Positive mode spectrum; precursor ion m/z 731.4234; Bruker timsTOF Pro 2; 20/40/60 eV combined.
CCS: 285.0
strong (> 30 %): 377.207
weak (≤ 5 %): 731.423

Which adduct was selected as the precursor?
[2M+Na]+
MolecularFormula:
C19H26N6O
Formula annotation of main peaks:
377.207 C19H26N6NaO+
